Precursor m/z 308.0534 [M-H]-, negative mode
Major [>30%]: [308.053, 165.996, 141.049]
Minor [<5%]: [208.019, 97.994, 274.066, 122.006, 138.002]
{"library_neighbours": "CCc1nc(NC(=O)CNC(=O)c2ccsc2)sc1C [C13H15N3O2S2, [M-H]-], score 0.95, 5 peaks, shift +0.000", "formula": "C13H15N3O2S2", "fragments": "208.019 C8H6N3O2S-; 165.996 C7H4NO2S-; 141.049 C6H9N2S-; 97.994 C3H2N2S-", "smiles": "CC(C)c1cnc(NC(=O)CNC(=O)c2ccsc2)s1", "instrument": "Bruker timsTOF Pro 2", "collision_energy": "20 eV", "ccs": "177.2"}
